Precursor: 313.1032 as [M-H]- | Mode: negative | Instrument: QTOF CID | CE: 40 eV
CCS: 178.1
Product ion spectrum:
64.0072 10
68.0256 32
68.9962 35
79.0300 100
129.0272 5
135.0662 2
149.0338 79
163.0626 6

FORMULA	C12H13F3N6O
GROUPS	amide, pyrazole, trifluoromethyl
SMILES	Cn1nc(C(F)(F)F)cc1C(=O)NC1CCCn2ncnc21
